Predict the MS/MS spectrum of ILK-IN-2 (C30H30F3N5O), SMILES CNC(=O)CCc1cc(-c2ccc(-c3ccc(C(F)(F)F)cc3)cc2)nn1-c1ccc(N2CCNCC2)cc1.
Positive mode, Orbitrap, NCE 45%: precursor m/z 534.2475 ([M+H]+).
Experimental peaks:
135.091/0.15(C8H11N2+) 213.102/0.20(C13H13N2O+) 214.134/0.15
247.073/0.37 256.144/0.19 257.140/1.00(C14H17N4O+)
503.206/0.44(C29H26F3N4O+) 534.248/0.29(C30H31F3N5O+)
